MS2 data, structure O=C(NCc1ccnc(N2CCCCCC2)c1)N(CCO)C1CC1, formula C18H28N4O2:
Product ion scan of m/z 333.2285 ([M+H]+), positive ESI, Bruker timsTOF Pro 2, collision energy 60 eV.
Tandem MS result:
80.050,0.031 90.034,0.023 107.061,0.040 108.069,0.090 119.061,0.029 120.069,0.081 133.040,0.158 134.079,0.034 150.067,0.443 162.067,1.000 174.066,0.053 176.082,0.074 188.082,0.039 230.129,0.139 232.145,0.418
CCS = 182.1
